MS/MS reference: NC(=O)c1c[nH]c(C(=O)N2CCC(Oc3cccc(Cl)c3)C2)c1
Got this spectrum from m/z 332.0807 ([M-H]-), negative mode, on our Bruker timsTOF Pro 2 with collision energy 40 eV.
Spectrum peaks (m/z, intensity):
FAINT: m/z 108.0325 109.0406 [C5H5N2O-]
MODERATE: m/z 161.0725 [C9H9N2O-] 204.0777 [C10H10N3O2-]
INTENSE: m/z 126.9956 [C6H4ClO-]
